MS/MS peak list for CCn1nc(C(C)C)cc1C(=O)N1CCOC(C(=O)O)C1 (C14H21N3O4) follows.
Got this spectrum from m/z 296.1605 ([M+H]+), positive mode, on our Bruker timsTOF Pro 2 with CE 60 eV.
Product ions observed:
minor [up to 5%] | 95.0246
moderate [5 to 30%] | 94.0530 [C5H6N2+], 122.0478 [C6H6N2O+]
major [over 30%] | 137.0712 [C7H9N2O+]
